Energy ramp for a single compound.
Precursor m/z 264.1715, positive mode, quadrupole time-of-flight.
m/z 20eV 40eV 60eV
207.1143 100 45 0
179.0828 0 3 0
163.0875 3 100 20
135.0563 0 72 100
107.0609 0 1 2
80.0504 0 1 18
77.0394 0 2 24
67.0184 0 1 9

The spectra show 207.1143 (C11H15N2O2+) as the strongest signal at low energy, with 135.0563 (C7H7N2O+) taking its place at high energy.
Which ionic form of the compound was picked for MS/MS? [M+H]+. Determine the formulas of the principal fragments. 207.1143 C11H15N2O2+; 163.0875 C9H11N2O+; 135.0563 C7H7N2O+. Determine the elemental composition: C14H21N3O2. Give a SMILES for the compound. CCn1nc(C(=O)NC2CC2)c2c1C(C)OC(C)C2.
